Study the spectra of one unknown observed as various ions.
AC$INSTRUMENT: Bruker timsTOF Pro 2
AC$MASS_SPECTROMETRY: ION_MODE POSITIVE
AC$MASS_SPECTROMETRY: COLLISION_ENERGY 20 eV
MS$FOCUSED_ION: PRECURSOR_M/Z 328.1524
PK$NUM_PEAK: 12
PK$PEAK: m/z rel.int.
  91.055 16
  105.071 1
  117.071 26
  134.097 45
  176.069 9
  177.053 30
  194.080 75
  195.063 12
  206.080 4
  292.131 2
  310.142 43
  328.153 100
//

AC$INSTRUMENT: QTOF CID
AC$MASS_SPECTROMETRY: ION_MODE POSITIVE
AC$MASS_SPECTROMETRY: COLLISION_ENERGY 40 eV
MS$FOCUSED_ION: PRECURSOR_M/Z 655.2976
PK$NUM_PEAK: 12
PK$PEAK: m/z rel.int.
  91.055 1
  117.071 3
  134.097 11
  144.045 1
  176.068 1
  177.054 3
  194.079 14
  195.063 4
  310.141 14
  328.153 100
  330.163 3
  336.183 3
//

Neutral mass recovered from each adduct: 327.1451 from 328.1524 as [M+H]+; 327.1452 from 655.2976 as [2M+H]+.
{"formula": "C15H17N7O2", "fragments": "from the [M+H]+ precursor, 310.142 C15H16N7O+, 194.080 C6H8N7O+, 177.053 C6H5N6O+, 134.097 C9H12N+, 117.071 C9H9+", "smiles": "C(CO)(Cc1ccccc1)NC(=O)c1nc(C)n(-c2nnc[nH]2)n1"}
